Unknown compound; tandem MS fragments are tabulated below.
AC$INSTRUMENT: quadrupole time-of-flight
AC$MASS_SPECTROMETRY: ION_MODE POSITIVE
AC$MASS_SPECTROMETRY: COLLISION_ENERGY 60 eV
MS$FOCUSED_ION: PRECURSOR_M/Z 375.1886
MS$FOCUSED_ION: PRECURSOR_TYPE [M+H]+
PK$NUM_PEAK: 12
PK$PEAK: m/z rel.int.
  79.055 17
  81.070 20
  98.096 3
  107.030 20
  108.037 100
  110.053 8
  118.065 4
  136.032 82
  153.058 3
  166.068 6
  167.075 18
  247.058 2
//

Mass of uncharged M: 374.1806. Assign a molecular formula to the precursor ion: C21H25F2N2O2+. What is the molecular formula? C21H24F2N2O2. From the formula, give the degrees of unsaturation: 10. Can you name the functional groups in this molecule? amide; primary amine; benzene ring; aryl fluoride. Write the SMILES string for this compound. C1CC(N)CCC1N(C)C(=O)c1ccc(F)c(COc2ccc(F)cc2)c1.
